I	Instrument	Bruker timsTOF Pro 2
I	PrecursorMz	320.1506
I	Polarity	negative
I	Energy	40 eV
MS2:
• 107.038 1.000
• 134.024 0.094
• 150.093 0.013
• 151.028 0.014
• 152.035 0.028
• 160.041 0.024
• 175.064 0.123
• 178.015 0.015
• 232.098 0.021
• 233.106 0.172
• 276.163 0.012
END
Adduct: [M-H]-
Formula: C17H23NO5
Smiles: CC(C)Oc1ccc(C(=O)O)cc1NC(=O)CC1CCCCO1
